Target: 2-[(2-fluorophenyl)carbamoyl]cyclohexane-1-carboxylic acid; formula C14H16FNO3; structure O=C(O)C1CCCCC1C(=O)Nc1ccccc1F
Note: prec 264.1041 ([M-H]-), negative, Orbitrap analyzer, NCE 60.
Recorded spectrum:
Strong (30-100%): 110.041 [C6H5FN-] | Medium (5-30%): 90.034 [C6H4N-] / 109.065 [C7H9O-] | Weak (0-5%): 118.029 [C7H4NO-]
